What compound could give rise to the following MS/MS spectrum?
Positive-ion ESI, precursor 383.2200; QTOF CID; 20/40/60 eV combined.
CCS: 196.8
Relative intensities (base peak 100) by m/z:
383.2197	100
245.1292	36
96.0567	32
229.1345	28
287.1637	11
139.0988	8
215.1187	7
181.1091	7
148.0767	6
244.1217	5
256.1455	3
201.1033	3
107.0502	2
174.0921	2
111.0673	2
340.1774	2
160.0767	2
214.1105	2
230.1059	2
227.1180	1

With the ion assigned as [M+H]+, the free molecule has mass 383.2200 - 1.0073 = 382.2127.
formula_candidates=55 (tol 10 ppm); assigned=C20H26N6O2; error=+2.6 ppm; rdbe=11
Diagnostic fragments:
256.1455 C15H18N3O+, loss of C5H9N3O
245.1292 C14H17N2O2+, loss of C6H10N4
244.1217 C12H14N5O+, loss of C8H13NO
229.1345 C14H17N2O+, loss of C6H10N4O
215.1187 C13H15N2O+, loss of C7H12N4O
181.1091 C8H13N4O+, loss of C12H14N2O
148.0767 C9H10NO+, loss of C11H17N5O
139.0988 C6H11N4+, loss of C14H16N2O2
96.0567 C4H6N3+, loss of C16H21N3O2
Suggested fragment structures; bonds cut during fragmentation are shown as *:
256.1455 *c1cccc(-n2nc(C)c(C3COCCN3*)c2C)c1
245.1292 *OCC(*)c1c(C)nn(-c2cccc(OC)c2)c1C
229.1345 *CC(*)c1c(C)nn(-c2cccc(OC)c2)c1C
215.1187 *C(*)c1c(C)nn(-c2cccc(OC)c2)c1C
Top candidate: 3-[1-(3-methoxyphenyl)-3,5-dimethyl-1H-pyrazol-4-yl]-4-[(2-methyl-2H-1,2,3-triazol-4-yl)methyl]morpholine, C20H26N6O2, SMILES c1nn(C)nc1CN1CCOCC1c1c(C)nn(-c2cccc(OC)c2)c1C
